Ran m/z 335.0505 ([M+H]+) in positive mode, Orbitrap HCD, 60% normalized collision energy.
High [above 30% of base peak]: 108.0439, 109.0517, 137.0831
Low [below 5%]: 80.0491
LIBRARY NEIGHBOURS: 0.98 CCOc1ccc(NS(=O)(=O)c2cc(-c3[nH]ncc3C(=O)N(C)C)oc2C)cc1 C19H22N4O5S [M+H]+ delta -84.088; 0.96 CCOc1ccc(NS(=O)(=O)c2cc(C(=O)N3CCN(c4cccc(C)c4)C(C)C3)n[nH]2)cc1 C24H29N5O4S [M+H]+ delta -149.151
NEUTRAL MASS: 334.0446
FORMULA: C15H14N2O3S2
SMILES: CCOc1ccc(NS(=O)(=O)c2ccc3ncsc3c2)cc1
NAME: N-(4-ethoxyphenyl)-1,3-benzothiazole-6-sulfonamide
